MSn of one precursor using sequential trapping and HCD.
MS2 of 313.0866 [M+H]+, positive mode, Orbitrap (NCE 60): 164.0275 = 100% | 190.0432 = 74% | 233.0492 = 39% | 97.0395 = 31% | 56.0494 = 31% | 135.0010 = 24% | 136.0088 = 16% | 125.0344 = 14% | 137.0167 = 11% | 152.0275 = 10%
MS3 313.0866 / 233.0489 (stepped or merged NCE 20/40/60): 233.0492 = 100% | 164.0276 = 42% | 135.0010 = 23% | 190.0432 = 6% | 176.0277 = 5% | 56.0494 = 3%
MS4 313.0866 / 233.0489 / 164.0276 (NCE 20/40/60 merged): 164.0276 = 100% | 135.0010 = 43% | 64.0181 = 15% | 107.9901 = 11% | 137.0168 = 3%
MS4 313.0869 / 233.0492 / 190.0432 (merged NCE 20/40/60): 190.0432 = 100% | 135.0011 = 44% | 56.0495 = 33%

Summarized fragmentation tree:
C14H13N6OS+, minus C4H4N2 gives C10H9N4OS+, minus C3H3NO gives C7H6N3S+
C14H13N6OS+, minus C4H4N2 gives C10H9N4OS+, minus CHNO gives C9H8N3S+
1. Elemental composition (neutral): C14H12N6OS
2. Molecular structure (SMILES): C1(NC(=O)c2cnccn2)CN(c2ncnc3ccsc23)C1
